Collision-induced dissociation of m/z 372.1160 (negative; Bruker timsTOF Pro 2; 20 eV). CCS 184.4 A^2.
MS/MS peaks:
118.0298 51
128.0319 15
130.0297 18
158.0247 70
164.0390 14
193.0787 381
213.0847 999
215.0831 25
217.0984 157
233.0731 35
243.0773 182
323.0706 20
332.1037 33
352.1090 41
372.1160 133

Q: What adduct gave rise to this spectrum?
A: [M-H]-
Q: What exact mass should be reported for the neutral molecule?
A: 373.1238
Q: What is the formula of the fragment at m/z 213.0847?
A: C10H11F2N2O-
Q: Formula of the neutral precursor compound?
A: C19H17F2N3O3
Q: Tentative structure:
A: CCN(CC(=O)Nc1c(F)cccc1F)C(=O)Cc1noc2ccccc12
